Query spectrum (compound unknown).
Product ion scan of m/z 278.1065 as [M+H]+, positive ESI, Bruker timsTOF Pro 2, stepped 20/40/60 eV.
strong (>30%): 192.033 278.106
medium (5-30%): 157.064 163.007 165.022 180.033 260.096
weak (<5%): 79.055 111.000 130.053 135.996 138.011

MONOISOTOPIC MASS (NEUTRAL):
277.0982
Parent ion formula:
C14H17ClN3O+
Can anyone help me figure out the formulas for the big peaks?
260.096 C14H15ClN3+, 192.033 C9H7ClN3+, 180.033 C8H7ClN3+, 165.022 C8H6ClN2+, 163.007 C8H4ClN2+, 130.053 C8H6N2+, 79.055 C6H7+
Deduce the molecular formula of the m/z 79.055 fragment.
C6H7+
Composition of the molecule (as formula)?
C14H16ClN3O
How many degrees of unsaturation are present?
8
Functional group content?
alcohol; benzene ring; pyrimidine; aryl chloride
Assigned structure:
OCC1(CCNc2ncnc3cc(Cl)ccc23)CC1
